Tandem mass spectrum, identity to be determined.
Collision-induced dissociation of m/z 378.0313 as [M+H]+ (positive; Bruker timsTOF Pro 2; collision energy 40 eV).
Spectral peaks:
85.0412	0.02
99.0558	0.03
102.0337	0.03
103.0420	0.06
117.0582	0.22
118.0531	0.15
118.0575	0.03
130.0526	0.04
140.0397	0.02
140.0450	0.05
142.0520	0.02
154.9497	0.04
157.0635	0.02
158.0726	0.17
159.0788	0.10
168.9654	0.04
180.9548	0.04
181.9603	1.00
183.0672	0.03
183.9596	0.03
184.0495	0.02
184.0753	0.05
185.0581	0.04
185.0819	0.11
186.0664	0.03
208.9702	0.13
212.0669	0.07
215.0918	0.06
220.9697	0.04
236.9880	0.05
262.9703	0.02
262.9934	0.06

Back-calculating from [M+H]+, 378.0313 - 1.0073 yields a neutral mass of 377.0240 Da.
Elemental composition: C13H12BrN7O2, +1.2 ppm, RDBE 11.
With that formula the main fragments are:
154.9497 C6H4Br+, loss of C7H9N7O2
140.0450 C5H6N3O2+, loss of C8H7BrN4
Verdict: CNC(=O)Cc1noc(Cn2nnc(-c3ccc(Br)cc3)n2)n1 (formula C13H12BrN7O2).
